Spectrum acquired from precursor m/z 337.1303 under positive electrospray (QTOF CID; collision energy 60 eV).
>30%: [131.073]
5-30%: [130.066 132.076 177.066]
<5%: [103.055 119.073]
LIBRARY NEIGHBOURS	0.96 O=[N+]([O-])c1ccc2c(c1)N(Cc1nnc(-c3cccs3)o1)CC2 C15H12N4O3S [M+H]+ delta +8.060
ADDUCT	[M+H]+
CANDIDATE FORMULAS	C11H22F2O9 (-0.5 ppm), C18H16N4O3 (+2.3 ppm), C14H24O7S (-3.7 ppm); 66 CHNOPSFCl formulas within 10 ppm
FORMULA	C18H16N4O3
PRECURSOR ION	C18H17N4O3+
GROUPS	aniline nitrogen, nitro, benzene ring, pyrimidine
SMILES	Cn1c(CN2CCc3ccc([N+](=O)[O-])cc32)nc2ccccc2c1=O
